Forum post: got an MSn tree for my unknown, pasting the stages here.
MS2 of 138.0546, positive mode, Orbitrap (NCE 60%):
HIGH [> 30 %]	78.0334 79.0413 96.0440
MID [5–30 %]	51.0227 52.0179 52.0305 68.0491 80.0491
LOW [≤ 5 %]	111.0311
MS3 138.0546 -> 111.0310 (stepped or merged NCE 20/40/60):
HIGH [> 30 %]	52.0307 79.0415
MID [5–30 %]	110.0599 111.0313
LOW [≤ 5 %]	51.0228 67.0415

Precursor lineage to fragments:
C7H8NO2+ -(C2H3)-> C5H5NO2+
Ion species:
[M+H]+
What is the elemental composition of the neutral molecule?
C7H7NO2
Name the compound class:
Organoheterocyclic compounds > Pyridines and derivatives > Pyridinecarboxylic acids and derivatives
Canonical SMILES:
COC(=O)c1cccnc1
So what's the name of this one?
Methyl nicotinate
